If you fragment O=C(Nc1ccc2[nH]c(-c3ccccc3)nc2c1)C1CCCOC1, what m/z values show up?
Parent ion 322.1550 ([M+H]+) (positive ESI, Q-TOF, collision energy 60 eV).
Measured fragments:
80.050; 23 [C5H6N+] / 133.040; 24 / 182.085; 43 / 208.088; 50 [C13H10N3+] / 209.096; 100 / 210.103; 77 [C13H12N3+] / 236.083; 73 [C14H10N3O+]
